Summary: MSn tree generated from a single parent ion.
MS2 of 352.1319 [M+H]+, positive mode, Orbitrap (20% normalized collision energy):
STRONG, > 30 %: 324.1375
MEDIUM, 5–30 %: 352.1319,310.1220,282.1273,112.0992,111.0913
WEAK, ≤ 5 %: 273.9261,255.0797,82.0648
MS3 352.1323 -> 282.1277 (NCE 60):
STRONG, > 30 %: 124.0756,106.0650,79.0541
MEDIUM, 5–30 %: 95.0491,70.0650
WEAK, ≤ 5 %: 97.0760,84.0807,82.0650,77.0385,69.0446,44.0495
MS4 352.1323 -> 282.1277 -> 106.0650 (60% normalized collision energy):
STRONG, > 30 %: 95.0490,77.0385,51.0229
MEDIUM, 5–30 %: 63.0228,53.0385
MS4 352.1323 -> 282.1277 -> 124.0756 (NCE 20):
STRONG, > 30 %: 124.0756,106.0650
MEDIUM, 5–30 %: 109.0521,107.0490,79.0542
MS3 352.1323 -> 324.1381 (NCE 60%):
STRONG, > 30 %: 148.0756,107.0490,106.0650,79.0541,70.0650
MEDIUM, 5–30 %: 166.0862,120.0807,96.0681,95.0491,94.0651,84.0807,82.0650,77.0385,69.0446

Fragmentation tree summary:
C16H22N3O4S+ -(C3H2O2)-> C13H20N3O2S+ -(C6H12N2O2S)-> C7H8N+
C16H22N3O4S+ -(C3H2O2)-> C13H20N3O2S+ -(C6H10N2OS)-> C7H10NO+
C16H22N3O4S+ -(CO)-> C15H22N3O3S+
formula: C16H21N3O4S
smiles: CC(=O)Nc1cc(S(=O)(=O)N2CCN(C3CC3)C(=O)C2)ccc1C
